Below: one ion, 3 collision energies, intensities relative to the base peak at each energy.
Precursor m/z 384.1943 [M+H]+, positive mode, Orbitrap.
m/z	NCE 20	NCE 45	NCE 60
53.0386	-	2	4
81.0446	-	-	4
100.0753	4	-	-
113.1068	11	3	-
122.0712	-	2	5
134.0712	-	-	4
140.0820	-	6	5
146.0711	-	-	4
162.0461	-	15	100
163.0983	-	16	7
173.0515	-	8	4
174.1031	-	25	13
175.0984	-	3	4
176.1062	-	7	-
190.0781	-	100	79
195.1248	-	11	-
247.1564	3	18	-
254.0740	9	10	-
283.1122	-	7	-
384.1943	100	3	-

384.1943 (C19H23FN7O+) rules the low-energy spectrum, and 162.0461 (C8H5FN3+) rules the high-energy one.
FORMULA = C19H22FN7O
SMILES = Cc1nc(C(=O)N(C)C)nc(N2CCC(Nc3ncc(C#N)cc3F)C2)c1C
